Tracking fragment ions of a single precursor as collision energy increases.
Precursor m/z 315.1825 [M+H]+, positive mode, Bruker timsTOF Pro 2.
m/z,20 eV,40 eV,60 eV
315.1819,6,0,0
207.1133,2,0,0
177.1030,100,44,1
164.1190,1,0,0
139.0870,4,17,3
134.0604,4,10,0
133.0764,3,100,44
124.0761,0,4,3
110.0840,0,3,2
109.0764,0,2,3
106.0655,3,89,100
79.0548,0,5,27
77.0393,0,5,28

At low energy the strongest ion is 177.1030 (C10H13N2O+), but at high energy 106.0655 (C7H8N+) outgrows it.
Question: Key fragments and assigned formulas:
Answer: 177.1030 C10H13N2O+, 139.0870 C7H11N2O+, 134.0604 C8H8NO+, 133.0764 C8H9N2+, 106.0655 C7H8N+, 77.0393 C6H5+
Question: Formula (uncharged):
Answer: C17H22N4O2
Question: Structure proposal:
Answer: Cc1cnc(C(=O)N2CCOCC2c2c(C)n[nH]c2C)c(C)c1
